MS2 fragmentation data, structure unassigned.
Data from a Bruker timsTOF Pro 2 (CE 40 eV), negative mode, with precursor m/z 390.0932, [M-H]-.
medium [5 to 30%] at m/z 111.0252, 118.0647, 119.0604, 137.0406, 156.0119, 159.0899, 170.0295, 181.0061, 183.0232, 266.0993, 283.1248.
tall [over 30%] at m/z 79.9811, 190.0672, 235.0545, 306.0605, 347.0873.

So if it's [M-H]-, the molecule itself is 390.0932 + 1.0073 = 391.1005 Da.
Elemental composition C18H18FN3O4S (+0.7 ppm, RDBE 11), picked from 151 formulas within 10 ppm.
Consistent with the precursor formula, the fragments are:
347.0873 C17H16FN2O3S-, loss of isocyanic acid (CHNO)
306.0605 C15H13FNO3S-, loss of C3H4N2O
283.1248 C17H16FN2O-, loss of CHNO3S
235.0545 C11H11N2O2S-, loss of C7H6FNO2
190.0672 C11H9FNO-, loss of C7H8N2O3S
156.0119 C6H6NO2S-, loss of C12H11FN2O2
79.9811 H2NO2S-, loss of C18H15FN2O2
Product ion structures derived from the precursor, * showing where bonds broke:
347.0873 *C1CC(C)(N(*)Cc2ccc(S(N)(=O)=O)cc2)Oc2ccc(F)cc21
156.0119 *c1ccc(S(N)(=O)=O)cc1
79.9811 *S(N)(=O)=O
Record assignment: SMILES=CC12CC(NC(=O)N1Cc1ccc(S(N)(=O)=O)cc1)c1cc(F)ccc1O2; formula=C18H18FN3O4S
